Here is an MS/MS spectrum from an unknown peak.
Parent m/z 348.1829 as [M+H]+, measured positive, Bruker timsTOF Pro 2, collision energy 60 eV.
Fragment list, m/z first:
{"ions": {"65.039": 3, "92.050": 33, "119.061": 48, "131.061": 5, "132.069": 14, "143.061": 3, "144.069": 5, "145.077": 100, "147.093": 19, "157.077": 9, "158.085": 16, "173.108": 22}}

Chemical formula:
C20H21N5O
Predicted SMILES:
n1(CC)c(C(C)NCC(=O)Nc2ccc(C#N)cc2)nc2ccccc21
